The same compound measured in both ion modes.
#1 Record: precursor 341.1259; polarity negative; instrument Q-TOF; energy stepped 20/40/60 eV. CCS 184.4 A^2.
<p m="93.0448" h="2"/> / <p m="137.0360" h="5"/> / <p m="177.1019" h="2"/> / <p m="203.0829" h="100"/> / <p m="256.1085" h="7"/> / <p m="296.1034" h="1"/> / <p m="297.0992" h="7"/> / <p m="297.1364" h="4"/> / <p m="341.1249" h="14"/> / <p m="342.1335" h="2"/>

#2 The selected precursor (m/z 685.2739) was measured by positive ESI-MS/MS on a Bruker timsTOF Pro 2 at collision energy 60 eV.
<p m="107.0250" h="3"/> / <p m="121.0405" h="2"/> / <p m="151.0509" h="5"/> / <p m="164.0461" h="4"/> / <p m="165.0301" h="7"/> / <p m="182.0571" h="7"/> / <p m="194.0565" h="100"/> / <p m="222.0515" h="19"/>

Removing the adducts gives 342.1332 from 341.1259 as [M-H]-; 342.1333 from 685.2739 as [2M+H]+.
- Which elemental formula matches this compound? C17H18N4O4
- Note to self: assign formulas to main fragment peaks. from the [2M+H]+ precursor, 222.0515 C9H8N3O4+, 194.0565 C8H8N3O3+, 182.0571 C7H8N3O3+, 165.0301 C7H5N2O3+, 151.0509 C7H7N2O2+
- Elucidated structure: CCc1ccccc1NC(=O)Cn1c(=O)c(C#N)cn(CCO)c1=O
